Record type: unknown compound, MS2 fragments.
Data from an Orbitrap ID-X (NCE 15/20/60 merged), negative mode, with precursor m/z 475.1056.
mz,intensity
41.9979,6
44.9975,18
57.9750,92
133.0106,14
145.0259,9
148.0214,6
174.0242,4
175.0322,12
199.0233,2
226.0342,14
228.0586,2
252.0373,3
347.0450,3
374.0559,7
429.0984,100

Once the [M+HCOO]- adduct is accounted for, M = 475.1056 - 44.9982 = 430.1074 Da.
Mass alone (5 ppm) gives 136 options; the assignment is C21H17F3N4OS, error -0.3 ppm, RDBE 14.
Annotated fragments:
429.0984 C21H16F3N4OS-, loss of formic acid from the adduct (CH2O2)
41.9979 CNO-, loss of C21H18F3N3O2S; cyanate
Verdict: N-({2-ETHYL-6-PHENYLIMIDAZO[2,1-B][1,3,4]THIADIAZOL-5-YL}METHYL)-4-(TRIFLUOROMETHYL)BENZAMIDE, formula C21H17F3N4OS, SMILES CCc1nn2c(CNC(=O)c3ccc(C(F)(F)F)cc3)c(-c3ccccc3)nc2s1.
